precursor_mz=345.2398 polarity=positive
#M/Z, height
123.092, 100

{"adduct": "[M+H]+", "formula": "C18H28N6O", "fragments": "123.092 C7H11N2+", "smiles": "CCN1C(=O)CC(CNCc2c(C)nn(C)c2C)C1c1nccn1C", "instrument": "Bruker timsTOF Pro 2", "collision_energy": "20/40/60 eV combined", "ccs": "182.1"}
